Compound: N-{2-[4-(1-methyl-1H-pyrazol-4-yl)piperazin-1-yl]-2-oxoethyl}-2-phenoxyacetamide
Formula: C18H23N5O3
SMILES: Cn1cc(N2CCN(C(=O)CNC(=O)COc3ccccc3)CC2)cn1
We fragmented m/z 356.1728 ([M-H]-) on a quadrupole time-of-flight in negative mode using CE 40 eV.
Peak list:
strong (>30%): 93.035 [C6H5O-]
medium (5-30%): 132.045 [C8H6NO-] 165.114 [C8H13N4-] 229.109
weak (<5%): 92.052 [C6H6N-] 134.061 [C8H8NO-] 183.093 215.131
Ion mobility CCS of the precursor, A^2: 186.5
